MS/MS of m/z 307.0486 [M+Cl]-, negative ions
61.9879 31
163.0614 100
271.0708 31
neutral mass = 272.0789
formula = C9H13ClN6O2
fragments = 271.0708 C9H12ClN6O2-
class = Pyrimidines and pyrimidine derivatives
smiles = Cc1ncc(CNC(=O)N(CCCl)N=O)c(N)n1
name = Nimustine
instrument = Orbitrap ID-X
collision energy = NCE 15%
